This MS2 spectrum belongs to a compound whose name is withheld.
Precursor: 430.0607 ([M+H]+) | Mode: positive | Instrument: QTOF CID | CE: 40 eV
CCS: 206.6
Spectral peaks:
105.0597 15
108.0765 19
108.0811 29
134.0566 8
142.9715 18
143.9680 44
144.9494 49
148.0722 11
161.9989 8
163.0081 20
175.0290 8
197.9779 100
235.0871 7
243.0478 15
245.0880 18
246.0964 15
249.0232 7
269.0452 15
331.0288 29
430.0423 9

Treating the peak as [M+H]+ leaves a neutral of 430.0607 - 1.0073 = 429.0534 Da.
Taking C18H15ClF3N3O2S from the 289 candidates at 10 ppm (+2.0 ppm error, RDBE 11).
Main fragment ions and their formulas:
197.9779 C8H5ClNOS+, loss of C10H11F3N2O
108.0811 C7H10N+, loss of C11H6ClF3N2O2S
Identified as Cc1ccc(C(=O)NCC(F)(F)F)cc1NCc1cnoc1-c1ccc(Cl)s1 (molecular formula C18H15ClF3N3O2S).
